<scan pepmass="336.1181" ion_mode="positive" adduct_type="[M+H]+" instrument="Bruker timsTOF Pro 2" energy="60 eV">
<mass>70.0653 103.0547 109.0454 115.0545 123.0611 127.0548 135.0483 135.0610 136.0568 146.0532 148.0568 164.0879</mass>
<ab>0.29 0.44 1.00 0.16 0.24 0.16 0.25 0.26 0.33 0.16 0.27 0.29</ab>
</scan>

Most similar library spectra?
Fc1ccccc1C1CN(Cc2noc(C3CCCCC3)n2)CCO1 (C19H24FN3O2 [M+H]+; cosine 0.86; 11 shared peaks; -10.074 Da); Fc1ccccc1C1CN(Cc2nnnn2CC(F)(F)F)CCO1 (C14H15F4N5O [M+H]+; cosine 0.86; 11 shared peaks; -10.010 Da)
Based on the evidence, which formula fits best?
C16H18FN3O2S
The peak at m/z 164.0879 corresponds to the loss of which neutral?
C6H8N2O2S
Functional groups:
amide, tertiary amine, benzene ring, morpholine, thiazole, aryl fluoride
Putative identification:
2-[2-(4-fluorophenyl)morpholin-4-yl]-N-(1,3-thiazol-2-yl)propanamide
Please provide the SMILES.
c1(NC(=O)C(C)N2CCOC(c3ccc(F)cc3)C2)nccs1
